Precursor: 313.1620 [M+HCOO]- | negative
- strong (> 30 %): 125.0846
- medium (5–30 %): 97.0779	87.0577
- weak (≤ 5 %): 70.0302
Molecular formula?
C11H20N6O2
Structure, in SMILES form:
CC(NC(=O)C(C)n1nnnc1C(C)(C)C)C(N)=O
MS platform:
Bruker timsTOF Pro 2
Energy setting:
60 eV
